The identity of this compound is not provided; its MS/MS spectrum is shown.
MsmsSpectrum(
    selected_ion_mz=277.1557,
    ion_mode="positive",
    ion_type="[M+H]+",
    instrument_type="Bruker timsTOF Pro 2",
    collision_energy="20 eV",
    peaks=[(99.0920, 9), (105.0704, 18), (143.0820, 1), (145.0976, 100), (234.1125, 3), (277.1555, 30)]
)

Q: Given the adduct [M+H]+, what is the neutral mass? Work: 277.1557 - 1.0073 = 276.1484 Da.
Neutral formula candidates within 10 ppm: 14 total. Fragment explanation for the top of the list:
C8H20N8OS +1.3 ppm, 99%
C15H20N2O3 +3.7 ppm, 100%
C9H21N6O2P +7.5 ppm, 100%
C8H17FN8O2 +9.3 ppm, 100%
C10H18F2N6O -9.4 ppm, 96%
Candidate C15H20N2O3 preferred (+3.7 ppm, RDBE 7); candidates such as C9H21N6O2P achieve the same coverage only with more heteroatom kinds.
Assigned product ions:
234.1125 C13H16NO3+, loss of C2H5N
145.0976 C6H13N2O2+, loss of C9H8O
105.0704 C8H9+, loss of C7H12N2O3
99.0920 C5H11N2+, loss of C10H10O3
Observed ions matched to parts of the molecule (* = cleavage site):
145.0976 *N1CCN(CC(=O)O)CC1
105.0704 *Cc1ccccc1C
99.0920 *CN1CCN(*)CC1
Identified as Cc1ccccc1CC(=O)N1CCN(CC(=O)O)CC1 (molecular formula C15H20N2O3).
